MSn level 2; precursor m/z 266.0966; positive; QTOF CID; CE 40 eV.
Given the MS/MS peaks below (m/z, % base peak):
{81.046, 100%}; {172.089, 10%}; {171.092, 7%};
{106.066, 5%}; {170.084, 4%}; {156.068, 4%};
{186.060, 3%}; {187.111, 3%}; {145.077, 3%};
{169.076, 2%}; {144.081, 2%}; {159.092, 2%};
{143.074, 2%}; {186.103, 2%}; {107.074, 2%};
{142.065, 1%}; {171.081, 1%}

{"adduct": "[M+H]+", "formula": "C12H15N3O2S", "smiles": "Cc1ccc(NCc2cc[nH]n2)cc1S(C)(=O)=O", "name": "3-methanesulfonyl-4-methyl-N-[(1H-pyrazol-3-yl)methyl]aniline"}
